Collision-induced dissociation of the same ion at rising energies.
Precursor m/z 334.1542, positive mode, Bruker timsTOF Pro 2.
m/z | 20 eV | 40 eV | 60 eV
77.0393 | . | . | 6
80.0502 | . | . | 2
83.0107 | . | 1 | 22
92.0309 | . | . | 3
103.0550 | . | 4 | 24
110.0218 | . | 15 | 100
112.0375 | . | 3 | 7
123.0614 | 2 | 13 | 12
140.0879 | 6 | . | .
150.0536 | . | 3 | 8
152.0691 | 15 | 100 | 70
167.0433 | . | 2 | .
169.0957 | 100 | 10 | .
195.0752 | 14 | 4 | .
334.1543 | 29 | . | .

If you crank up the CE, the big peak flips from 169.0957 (C6H12F3N2+) to 110.0218 (C3H3F3N+).
{"adduct": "[M+H]+", "fragments": "195.0752 C7H10F3N2O+; 169.0957 C6H12F3N2+; 152.0691 C6H9F3N+; 110.0218 C3H3F3N+; 83.0107 C2H2F3+", "formula": "C15H19F4N3O", "smiles": "C(F)(F)(F)CN1CCC(NC(=O)NCCc2ccccc2F)C1", "name": "1-[2-(2-fluorophenyl)ethyl]-3-[1-(2,2,2-trifluoroethyl)pyrrolidin-3-yl]urea"}
